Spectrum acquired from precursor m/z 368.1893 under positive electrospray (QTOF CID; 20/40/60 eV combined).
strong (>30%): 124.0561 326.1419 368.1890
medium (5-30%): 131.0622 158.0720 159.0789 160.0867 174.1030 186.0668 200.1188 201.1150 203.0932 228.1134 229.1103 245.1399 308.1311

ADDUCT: [M+H]+
FORMULA: C20H22FN5O
SMILES: CC(NC(=O)c1cc(C2CC2)nc2c1cnn2C(C)C)c1ncccc1F
